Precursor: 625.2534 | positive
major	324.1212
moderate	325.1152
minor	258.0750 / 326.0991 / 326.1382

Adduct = [2M+Na]+
Formula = C17H19NO4
Name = 2-({bicyclo[2.2.1]hept-5-en-2-yl}formamido)-2-(4-methoxyphenyl)acetic acid
Smiles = COc1ccc(C(NC(=O)C2CC3C=CC2C3)C(=O)O)cc1
Instrument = Bruker timsTOF Pro 2
Collision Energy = 20 eV
Ccs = 253.2
